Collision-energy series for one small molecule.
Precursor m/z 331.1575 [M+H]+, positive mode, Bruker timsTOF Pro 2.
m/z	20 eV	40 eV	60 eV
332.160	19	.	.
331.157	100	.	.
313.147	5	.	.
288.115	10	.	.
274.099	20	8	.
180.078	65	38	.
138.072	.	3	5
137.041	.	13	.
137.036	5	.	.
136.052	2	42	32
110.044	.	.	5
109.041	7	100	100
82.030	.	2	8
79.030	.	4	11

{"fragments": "288.115 C15H15FN3O2+; 274.099 C14H13FN3O2+; 180.078 C8H10N3O2+", "formula": "C17H19FN4O2", "smiles": "c1ncc(OC)nc1C(=O)N1CCN(c2cccc(F)c2)CC1C"}
